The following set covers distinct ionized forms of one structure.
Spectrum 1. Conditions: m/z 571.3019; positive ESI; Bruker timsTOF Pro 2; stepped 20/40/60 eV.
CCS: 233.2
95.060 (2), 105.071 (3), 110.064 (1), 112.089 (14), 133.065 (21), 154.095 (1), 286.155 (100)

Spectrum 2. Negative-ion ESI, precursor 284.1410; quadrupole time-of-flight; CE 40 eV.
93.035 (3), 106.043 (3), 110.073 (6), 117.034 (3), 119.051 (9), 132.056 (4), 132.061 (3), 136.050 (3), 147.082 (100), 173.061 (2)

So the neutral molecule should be 285.1473 from 571.3019 as [2M+H]+; 285.1483 from 284.1410 as [M-H]-.
- What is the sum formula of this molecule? C16H19N3O2
- Which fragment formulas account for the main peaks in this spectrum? from the [M-H]- precursor, 147.082 C10H11O-, 132.056 C7H6N3-, 119.051 C8H7O-, 117.034 C8H5O-, 110.073 C5H8N3-
- Best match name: 2-(3,4-dihydro-2H-1-benzopyran-4-yl)-N-(3,5-dimethyl-1H-pyrazol-4-yl)acetamide
- Can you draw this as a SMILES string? c12ccccc1OCCC2CC(=O)Nc1c(C)n[nH]c1C
